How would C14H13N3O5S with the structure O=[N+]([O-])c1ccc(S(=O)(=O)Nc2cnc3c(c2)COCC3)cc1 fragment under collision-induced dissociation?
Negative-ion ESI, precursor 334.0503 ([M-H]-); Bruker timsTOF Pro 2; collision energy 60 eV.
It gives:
mz,intensity
240.0779,100
138.0196,71
119.0610,69
118.0293,46
149.0721,43
108.0211,38
122.0244,30
117.0453,30
193.0763,21
209.0721,20
210.0797,19
238.0617,19
Collision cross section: 173.8
